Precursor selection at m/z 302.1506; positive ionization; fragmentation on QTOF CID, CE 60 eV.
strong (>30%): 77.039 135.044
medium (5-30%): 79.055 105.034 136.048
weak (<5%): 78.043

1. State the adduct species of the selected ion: [M+H]+
2. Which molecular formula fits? C16H19N3O3
3. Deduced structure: COC1CC(c2ncc[nH]2)N(Cc2cccc3c2OCO3)C1
